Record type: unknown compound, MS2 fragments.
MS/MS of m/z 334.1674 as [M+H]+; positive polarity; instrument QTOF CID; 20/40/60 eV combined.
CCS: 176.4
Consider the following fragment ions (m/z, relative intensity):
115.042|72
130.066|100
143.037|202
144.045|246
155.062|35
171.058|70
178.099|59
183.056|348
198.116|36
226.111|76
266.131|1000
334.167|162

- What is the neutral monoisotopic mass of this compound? 333.1590
- Precursor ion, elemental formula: C19H20N5O+
- Fragment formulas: 266.131 C16H16N3O+; 183.056 C11H7N2O+; 144.045 C9H6NO+; 130.066 C9H8N+; 115.042 C8H5N+
- Fragment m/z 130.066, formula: C9H8N+
- Loss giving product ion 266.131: C3H4N2
- Composition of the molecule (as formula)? C19H19N5O
- Double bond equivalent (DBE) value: 13
- Identify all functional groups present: amide; nitrile; benzene ring; indole; pyrrolidine; pyrazole
- Give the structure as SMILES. N#CCn1c(C(=O)N2CCCC2Cn2cccn2)cc2ccccc21
